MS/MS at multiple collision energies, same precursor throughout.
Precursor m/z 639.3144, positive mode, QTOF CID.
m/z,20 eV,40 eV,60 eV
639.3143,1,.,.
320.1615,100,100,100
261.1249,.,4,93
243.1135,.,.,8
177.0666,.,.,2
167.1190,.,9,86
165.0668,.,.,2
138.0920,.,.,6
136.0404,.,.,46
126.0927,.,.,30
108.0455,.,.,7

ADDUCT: [2M+H]+
FRAGMENTS: 320.1615 C16H22N3O4+; 261.1249 C14H17N2O3+; 167.1190 C9H15N2O+; 136.0404 C7H6NO2+; 126.0927 C7H12NO+
FORMULA: C16H21N3O4
SMILES: CNC(=O)C12CCOCC1CN(C(=O)c1cc(C)nc(O)c1)C2
